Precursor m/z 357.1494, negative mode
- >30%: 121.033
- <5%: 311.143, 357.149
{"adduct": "[M+HCOO]-", "formula": "C15H24N2O3S", "neutral_losses": "CH2O2 (formic acid from the adduct) to 311.143", "smiles": "C(C)(C)(C)S(=O)(=O)Cc1ccc(NC(CC)C(N)=O)cc1", "name": "2-({4-[(2-methylpropane-2-sulfonyl)methyl]phenyl}amino)butanamide", "instrument": "Bruker timsTOF Pro 2", "collision_energy": "20 eV", "ccs": "187.8"}
